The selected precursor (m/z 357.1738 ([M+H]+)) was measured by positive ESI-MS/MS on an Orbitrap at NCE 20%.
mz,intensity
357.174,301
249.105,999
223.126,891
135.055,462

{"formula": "C19H24N4OS", "precursor_ion": "C19H25N4OS+", "fragments": "249.105 C13H17N2OS+, 223.126 C12H19N2S+, 135.055 C7H7N2O+", "smiles": "O=C(NCc1ccncc1)N1CCC(c2nc3c(s2)CCCC3)CC1"}
